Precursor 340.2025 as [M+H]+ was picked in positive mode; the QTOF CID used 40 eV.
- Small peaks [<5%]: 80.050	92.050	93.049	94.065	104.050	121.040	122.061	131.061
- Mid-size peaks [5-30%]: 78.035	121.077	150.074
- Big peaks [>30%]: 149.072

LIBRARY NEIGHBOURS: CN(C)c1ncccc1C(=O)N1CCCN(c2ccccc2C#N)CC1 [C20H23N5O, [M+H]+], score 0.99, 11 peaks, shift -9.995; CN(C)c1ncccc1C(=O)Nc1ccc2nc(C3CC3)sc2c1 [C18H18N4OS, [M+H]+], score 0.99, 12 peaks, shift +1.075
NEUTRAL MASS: 339.1947
FORMULA: C20H25N3O2
FRAGMENTS: 149.072 C8H9N2O+, 121.077 C7H9N2+, 94.065 C6H8N+, 92.050 C6H6N+, 78.035 C5H4N+
RDBE: 10
NAME: 3-[4-(benzyloxy)piperidine-1-carbonyl]-N,N-dimethylpyridin-2-amine
SMILES: CN(C)c1ncccc1C(=O)N1CCC(OCc2ccccc2)CC1
